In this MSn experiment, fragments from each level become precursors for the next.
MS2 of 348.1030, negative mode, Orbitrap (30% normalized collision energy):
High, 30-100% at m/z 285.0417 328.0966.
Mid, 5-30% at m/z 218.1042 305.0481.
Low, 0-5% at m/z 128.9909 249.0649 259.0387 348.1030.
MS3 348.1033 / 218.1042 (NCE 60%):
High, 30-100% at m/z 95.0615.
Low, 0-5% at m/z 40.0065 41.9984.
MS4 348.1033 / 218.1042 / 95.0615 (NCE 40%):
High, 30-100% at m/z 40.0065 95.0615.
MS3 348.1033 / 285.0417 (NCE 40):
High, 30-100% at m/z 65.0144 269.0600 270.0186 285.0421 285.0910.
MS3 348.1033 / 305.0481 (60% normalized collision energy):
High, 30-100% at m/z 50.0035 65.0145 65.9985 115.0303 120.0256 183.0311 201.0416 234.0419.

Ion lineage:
C16H16ClFN5O-, minus C6H4ClF gives C10H12N5O-
C16H16ClFN5O-, minus C3H8F gives C13H8ClN5O-
C16H16ClFN5O-, minus C3H7 gives C13H9ClFN5O-
What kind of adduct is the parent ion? [M-H]-
Elemental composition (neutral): C16H17ClFN5O
Annotated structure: CC(C)C(Nc1nc2c(cnn2C)c(=O)[nH]1)c1ccc(Cl)cc1F
